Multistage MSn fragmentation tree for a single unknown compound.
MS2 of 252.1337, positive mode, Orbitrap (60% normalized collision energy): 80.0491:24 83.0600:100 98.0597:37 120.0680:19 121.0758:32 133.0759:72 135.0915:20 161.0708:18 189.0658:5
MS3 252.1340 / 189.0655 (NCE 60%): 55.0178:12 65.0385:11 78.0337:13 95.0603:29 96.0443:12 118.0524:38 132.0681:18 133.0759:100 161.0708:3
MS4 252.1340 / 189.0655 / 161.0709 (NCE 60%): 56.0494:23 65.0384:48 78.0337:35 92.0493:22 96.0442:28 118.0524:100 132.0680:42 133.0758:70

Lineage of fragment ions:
C12H18N3O3+, minus C2H9NO gives C10H9N2O2+, minus CO gives C9H9N2O+
Name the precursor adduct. [M+H]+. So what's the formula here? C12H17N3O3. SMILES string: CCN1C(=O)CCC(C(=O)O)C1c1nccn1C.
